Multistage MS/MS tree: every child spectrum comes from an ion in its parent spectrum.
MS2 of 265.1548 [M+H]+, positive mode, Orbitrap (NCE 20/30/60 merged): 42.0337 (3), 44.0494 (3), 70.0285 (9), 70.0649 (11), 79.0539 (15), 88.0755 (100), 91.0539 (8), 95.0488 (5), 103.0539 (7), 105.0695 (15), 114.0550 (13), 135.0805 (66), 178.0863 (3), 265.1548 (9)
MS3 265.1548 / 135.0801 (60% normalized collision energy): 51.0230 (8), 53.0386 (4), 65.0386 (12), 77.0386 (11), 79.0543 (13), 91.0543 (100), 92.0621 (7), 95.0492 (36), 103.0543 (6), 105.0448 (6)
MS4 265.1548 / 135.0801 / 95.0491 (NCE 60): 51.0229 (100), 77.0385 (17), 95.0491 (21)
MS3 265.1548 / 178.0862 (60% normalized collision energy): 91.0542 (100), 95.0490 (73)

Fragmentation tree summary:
C14H21N2O3+, minus C5H10N2O2 gives C9H11O+, minus C3H4 gives C6H7O+
C14H21N2O3+, minus C4H9NO gives C10H12NO2+
{"formula": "C14H20N2O3", "smiles": "COc1cc(C)cc(CNC(=O)N2CCOCC2)c1"}
